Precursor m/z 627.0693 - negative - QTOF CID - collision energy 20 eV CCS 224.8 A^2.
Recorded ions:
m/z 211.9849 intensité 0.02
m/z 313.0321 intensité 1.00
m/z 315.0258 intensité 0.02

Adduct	[2M-H]-
Formula	C12H14N2O4S2
Precursor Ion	C24H27N4O8S4-
Fragments	313.0321 C12H13N2O4S2-
Smiles	O=C(O)C(C)N(C)S(=O)(=O)c1ccc2nc(C)sc2c1
